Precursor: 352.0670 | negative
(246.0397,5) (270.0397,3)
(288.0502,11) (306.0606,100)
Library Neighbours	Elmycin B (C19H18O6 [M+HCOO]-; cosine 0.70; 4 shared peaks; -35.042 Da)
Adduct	[M+HCOO]-
Candidate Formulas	C9H20Cl2FN3OS (-0.1 ppm), C8H14FN7OS2 (+0.9 ppm), C14H13NO7 (-1.3 ppm), C10H18ClN5S2 (-1.4 ppm); 26 CHNOPSFCl formulas within 5 ppm
Formula	C14H13NO7
Fragments	306.0606 C14H12NO7-, 288.0502 C14H10NO6-, 246.0397 C12H8NO5-
Class	Benzoquinolines
Np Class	Alkaloids; Tyrosine alkaloids
Smiles	O=C1NC2C(=CC(O)C(O)C2O)c2cc3c(c(O)c21)OCO3
Name	Narciclasine
Main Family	Amaryllidaceae
Instrument	Orbitrap ID-X
Collision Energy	NCE 15%
